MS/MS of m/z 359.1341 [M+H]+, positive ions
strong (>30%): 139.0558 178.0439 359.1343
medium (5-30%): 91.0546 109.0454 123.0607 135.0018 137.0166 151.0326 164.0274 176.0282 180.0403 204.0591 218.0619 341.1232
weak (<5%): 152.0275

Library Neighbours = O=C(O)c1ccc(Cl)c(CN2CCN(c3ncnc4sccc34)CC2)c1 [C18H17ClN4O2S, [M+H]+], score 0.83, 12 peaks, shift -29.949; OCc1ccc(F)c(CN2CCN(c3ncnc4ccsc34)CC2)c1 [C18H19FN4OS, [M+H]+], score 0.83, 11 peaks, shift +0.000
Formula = C18H19FN4OS
Precursor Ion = C18H20FN4OS+
Fragments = 204.0591 C10H10N3S+, 178.0439 C8H8N3S+, 139.0558 C8H8FO+
Diagnostic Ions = 109.0454 = fluorobenzyl, 91.0546 = benzyl/tropylium
Rdbe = 11
Smiles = c1(CO)ccc(F)c(CN2CCN(c3ncnc4sccc34)CC2)c1
Name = {4-fluoro-3-[(4-{thieno[2,3-d]pyrimidin-4-yl}piperazin-1-yl)methyl]phenyl}methanol
Instrument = Bruker timsTOF Pro 2
Collision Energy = 20/40/60 eV combined
Ccs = 182.0
